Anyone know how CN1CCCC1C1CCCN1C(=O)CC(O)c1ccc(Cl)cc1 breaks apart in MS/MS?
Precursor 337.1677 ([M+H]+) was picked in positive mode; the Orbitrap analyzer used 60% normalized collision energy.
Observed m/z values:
181.133 (48, C10H17N2O+), 165.010 (26, C9H6ClO+), 136.112 (18, C9H14N+), 124.112 (67, C8H14N+), 110.096 (19, C7H12N+), 97.088 (24, C6H11N+), 96.080 (22, C6H10N+), 95.085 (15, C7H11+), 84.080 (100, C5H10N+), 79.054 (16, C6H7+), 70.065 (24, C4H8N+), 44.049 (81, C2H6N+)
